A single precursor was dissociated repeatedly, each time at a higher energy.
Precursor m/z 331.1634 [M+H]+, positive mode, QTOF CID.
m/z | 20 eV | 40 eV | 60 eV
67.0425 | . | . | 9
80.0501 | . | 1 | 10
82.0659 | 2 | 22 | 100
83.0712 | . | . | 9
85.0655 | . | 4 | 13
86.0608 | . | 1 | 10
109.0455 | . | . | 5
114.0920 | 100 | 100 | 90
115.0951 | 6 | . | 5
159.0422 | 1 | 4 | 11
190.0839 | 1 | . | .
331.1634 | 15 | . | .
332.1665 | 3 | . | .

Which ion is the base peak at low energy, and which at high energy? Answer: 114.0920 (C6H12NO+) and 82.0659 (C5H8N+), respectively.
formula: C16H21F3N2O2
smiles: COCC1(C(=O)N(C)Cc2ccccc2C(F)(F)F)CCCN1
